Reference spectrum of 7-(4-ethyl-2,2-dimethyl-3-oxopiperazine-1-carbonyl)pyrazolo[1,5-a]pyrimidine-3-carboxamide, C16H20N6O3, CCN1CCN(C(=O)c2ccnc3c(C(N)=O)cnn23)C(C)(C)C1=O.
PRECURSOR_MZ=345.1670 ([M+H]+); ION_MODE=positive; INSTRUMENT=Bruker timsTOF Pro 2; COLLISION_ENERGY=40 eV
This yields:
328.1410   100
215.0568   8
186.0658   10
155.1187   47
146.0351   100
140.1077   30
113.0714   10
